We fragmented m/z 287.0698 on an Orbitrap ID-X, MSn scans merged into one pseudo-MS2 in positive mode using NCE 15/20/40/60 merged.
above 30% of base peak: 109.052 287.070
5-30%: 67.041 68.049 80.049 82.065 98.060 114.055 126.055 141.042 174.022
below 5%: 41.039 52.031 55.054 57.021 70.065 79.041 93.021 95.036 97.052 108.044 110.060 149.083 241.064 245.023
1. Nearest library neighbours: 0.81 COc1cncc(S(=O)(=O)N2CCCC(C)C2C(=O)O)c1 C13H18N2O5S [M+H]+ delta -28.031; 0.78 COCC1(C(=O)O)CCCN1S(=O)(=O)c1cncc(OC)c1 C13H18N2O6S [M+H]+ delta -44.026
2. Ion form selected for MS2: [M+H]+
3. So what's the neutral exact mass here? 286.0623
4. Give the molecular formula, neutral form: C11H14N2O5S
5. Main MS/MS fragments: 174.022 C6H8NO3S+, 114.055 C5H8NO2+, 109.052 C6H7NO+, 68.049 C4H6N+, 67.041 C4H5N+
6. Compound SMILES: C=CCN(CC(=O)O)S(=O)(=O)c1cncc(OC)c1
